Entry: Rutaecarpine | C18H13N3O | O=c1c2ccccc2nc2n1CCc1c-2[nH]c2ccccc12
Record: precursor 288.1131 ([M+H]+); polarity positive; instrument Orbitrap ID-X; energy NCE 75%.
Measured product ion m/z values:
mass_to_charge: [92.0494, 115.0542, 120.0444, 142.0652, 144.0808, 145.0397, 169.0761, 244.0868]
y: [62, 100, 56, 51, 47, 59, 80, 66]
ion: [null, "C9H7+", null, "C10H8N+", "C10H10N+", "C8H5N2O+", null, "C16H10N3+"]
